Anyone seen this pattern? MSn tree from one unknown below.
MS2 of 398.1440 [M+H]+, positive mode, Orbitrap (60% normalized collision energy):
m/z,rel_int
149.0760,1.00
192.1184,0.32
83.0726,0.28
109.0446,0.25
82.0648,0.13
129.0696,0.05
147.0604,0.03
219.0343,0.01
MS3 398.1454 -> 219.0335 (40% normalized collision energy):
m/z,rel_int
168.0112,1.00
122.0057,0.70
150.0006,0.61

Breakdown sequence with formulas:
C20H21FN5OS+ -(C11H14FN)-> C9H7N4OS+
Question: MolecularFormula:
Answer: C20H20FN5OS
Question: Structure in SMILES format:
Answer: C1(Cc2ccc(F)cc2)CCN(Cc2nnc3n(C)c(=O)c4sccc4n23)C1
